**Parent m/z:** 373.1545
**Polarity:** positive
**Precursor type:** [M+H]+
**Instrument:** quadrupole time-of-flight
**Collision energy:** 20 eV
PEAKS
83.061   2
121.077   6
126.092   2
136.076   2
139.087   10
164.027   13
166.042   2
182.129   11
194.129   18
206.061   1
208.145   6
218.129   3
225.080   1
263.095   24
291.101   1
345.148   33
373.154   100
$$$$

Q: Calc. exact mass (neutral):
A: 372.1465
Q: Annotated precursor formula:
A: C18H22ClN6O+
Q: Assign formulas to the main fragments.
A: 194.129 C10H16N3O+, 182.129 C9H16N3O+, 139.087 C7H11N2O+, 121.077 C7H9N2+
Q: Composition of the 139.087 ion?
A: C7H11N2O+
Q: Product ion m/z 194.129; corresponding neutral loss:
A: C8H6ClN3
Q: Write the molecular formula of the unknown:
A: C18H21ClN6O
Q: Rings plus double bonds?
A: 11
Q: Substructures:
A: tertiary amine; benzene ring; morpholine; pyrazole; aryl chloride
Q: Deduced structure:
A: Cc1cnn(CC2CN(Cc3cn(-c4ccc(Cl)cc4)nn3)CCO2)c1
